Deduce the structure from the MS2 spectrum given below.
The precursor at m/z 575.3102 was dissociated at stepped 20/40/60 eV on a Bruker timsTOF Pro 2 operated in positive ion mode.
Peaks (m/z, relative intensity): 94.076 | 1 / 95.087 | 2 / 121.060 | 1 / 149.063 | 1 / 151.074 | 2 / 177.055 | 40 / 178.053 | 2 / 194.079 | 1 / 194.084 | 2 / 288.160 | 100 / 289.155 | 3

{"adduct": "[2M+H]+", "neutral_mass": "287.1521", "formula": "C17H21NO3", "groups": "amide; benzene ring", "name": "N-[(cyclohex-3-en-1-yl)methyl]-3,4-dihydro-2H-1,5-benzodioxepine-7-carboxamide", "smiles": "O=C(NCC1CC=CCC1)c1ccc2c(c1)OCCCO2"}
